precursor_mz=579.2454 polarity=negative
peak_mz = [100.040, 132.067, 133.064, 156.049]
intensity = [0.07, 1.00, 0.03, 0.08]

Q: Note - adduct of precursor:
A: [2M-H]-
Q: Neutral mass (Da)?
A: 290.1267
Q: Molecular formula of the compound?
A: C15H18N2O4
Q: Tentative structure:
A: c12ccccc1c(CC(=O)NC(CCOC)C(=O)O)c[nH]2
Q: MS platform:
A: Bruker timsTOF Pro 2
Q: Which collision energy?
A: 60 eV
Q: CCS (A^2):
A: 230.7
